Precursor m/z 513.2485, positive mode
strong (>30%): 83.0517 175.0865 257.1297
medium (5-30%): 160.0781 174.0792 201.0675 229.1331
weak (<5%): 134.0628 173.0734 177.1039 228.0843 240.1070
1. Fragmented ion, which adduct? [2M+H]+
2. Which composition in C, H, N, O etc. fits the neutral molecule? C15H16N2O2
3. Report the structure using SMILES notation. CC1CC1C(=O)Nc1cccc2c(=O)n(C)ccc12
4. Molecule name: 2-methyl-N-(2-methyl-1-oxo-1,2-dihydroisoquinolin-5-yl)cyclopropane-1-carboxamide
5. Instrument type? Bruker timsTOF Pro 2
6. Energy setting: 60 eV
7. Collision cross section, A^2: 216.0
